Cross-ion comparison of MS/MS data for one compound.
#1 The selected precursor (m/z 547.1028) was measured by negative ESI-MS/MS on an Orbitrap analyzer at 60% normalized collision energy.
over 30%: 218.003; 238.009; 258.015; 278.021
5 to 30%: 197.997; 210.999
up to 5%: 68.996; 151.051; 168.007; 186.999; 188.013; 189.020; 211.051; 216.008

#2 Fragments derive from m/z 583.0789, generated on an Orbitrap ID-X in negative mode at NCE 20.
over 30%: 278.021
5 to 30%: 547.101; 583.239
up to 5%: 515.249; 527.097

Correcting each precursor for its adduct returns 548.1101 from 547.1028 as [M-H]-; 548.1095 from 583.0789 as [M+Cl]-.
Molecular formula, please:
C23H16F8N4O3
Can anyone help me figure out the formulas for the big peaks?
from the [M+Cl]- precursor, 547.101 C23H15F8N4O3-, 527.097 C23H14F7N4O3-
Molecule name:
APS6-45
What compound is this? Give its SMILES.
CNC(=O)c1cc(Oc2ccc(NC(=O)Nc3cc(C(F)(C(F)(F)F)C(F)(F)F)ccc3F)cc2)ccn1
